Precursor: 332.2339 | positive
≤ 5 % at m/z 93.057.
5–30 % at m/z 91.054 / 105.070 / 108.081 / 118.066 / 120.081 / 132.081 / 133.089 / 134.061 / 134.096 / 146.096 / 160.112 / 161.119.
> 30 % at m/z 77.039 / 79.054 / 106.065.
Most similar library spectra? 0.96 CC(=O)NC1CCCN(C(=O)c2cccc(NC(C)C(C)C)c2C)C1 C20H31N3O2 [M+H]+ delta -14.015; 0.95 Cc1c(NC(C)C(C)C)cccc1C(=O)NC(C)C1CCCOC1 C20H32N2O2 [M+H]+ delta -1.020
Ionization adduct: [M+H]+
State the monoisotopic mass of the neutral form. 331.2260
Write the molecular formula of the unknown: C19H29N3O2
Write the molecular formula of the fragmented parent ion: C19H30N3O2+
Functional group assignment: amide; lactam; aniline nitrogen; benzene ring
In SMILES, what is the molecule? Cc1c(NC(C)C(C)C)cccc1C(=O)NC1CCC(=O)N(C)C1
Instrument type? Bruker timsTOF Pro 2
Collision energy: 60 eV
CCS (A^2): 192.4
